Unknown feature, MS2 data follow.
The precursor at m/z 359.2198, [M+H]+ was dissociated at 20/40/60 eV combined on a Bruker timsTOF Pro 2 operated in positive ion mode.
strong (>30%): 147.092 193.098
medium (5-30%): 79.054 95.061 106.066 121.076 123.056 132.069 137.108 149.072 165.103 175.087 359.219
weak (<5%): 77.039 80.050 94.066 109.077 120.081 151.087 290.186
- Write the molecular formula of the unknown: C18H26N6O2
- Structure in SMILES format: Cn1cc(C(=O)N2CCCC(Cn3ccnn3)C2)c(C2CCOCC2)n1
- Can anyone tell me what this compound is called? 1-[1-methyl-3-(oxan-4-yl)-1H-pyrazole-4-carbonyl]-3-[(1H-1,2,3-triazol-1-yl)methyl]piperidine
